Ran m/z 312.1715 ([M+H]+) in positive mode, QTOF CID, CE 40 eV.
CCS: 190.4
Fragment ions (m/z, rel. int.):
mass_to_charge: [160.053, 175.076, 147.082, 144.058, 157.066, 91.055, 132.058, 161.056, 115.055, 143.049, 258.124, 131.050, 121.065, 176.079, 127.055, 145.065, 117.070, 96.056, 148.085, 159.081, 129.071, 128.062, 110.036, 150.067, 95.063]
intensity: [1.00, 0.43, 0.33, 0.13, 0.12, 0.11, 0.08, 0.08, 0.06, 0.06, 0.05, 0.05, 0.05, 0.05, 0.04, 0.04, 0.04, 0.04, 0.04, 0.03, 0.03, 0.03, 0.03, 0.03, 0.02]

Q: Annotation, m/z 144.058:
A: C8H6N3+
Q: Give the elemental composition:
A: C18H21N3O2
Q: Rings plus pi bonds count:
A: 10
Q: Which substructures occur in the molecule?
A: amide; methoxy; benzene ring; pyrazole
Q: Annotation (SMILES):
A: COc1cccc(C2CC2C(=O)Nc2cnn(C3CCC3)c2)c1
